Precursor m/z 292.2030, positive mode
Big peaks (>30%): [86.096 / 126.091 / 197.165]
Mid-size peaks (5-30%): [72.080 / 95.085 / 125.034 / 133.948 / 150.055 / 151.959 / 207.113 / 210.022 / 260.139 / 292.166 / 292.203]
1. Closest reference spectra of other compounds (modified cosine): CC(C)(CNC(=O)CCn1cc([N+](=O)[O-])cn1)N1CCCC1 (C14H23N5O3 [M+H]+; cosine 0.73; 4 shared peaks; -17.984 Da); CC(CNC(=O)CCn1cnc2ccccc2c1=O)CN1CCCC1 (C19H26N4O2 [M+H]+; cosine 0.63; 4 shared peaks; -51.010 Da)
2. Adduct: [M+H]+
3. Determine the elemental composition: C16H25N3O2
4. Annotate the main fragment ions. 207.113 C11H15N2O2+, 197.165 C11H21N2O+, 150.055 C8H8NO2+, 126.091 C7H12NO+, 95.085 C7H11+, 86.096 C5H12N+, 72.080 C4H10N+
5. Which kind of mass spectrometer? Orbitrap ID-X
6. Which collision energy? NCE 30
